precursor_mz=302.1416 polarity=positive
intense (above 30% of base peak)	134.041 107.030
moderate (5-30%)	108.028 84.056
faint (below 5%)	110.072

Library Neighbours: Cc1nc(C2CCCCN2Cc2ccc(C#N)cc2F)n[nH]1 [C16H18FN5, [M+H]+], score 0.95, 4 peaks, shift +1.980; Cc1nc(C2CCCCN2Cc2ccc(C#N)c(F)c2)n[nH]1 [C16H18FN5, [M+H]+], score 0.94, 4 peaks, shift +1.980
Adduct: [M+H]+
Neutral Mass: 301.1339
Candidate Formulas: C9H24ClN5O2S (+1.3 ppm), C15H16FN5O (+1.4 ppm), C12H17F2N5O2 (-2.4 ppm), C11H24FNO5S (-5.3 ppm), C11H22ClF2N3O2 (-8.4 ppm); 30 CHNOPSFCl formulas within 10 ppm
Formula: C15H16FN5O
Precursor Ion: C15H17FN5O+
Fragments: 134.041 C8H5FN+; 110.072 C5H8N3+; 107.030 C7H4F+; 84.056 C3H6N3+
Rdbe: 10
Smiles: Cn1cnnc1C1CN(Cc2ccc(C#N)cc2F)CCO1
Name: 3-fluoro-4-{[2-(4-methyl-4H-1,2,4-triazol-3-yl)morpholin-4-yl]methyl}benzonitrile
Instrument: Bruker timsTOF Pro 2
Collision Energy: 60 eV
Ccs: 169.8
